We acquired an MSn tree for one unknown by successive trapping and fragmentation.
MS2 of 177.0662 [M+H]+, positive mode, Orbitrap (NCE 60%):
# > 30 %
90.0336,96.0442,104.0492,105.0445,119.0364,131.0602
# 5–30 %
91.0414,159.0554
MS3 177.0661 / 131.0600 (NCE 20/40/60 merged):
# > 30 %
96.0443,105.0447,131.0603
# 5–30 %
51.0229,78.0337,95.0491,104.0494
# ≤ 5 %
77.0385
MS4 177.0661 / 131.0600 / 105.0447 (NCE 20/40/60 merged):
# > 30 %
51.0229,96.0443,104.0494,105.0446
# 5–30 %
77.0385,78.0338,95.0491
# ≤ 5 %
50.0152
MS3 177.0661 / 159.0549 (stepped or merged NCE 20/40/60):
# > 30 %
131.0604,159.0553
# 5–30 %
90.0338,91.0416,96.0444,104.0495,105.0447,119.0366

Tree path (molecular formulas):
C9H9N2O2+, minus CH2O2 gives C8H7N2+, minus C2H2 gives C6H5N2+
C9H9N2O2+, minus H2O gives C9H7N2O+
Which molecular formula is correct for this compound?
C9H8N2O2
Inferred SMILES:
Cc1nc(C(=O)O)c2ccccn12
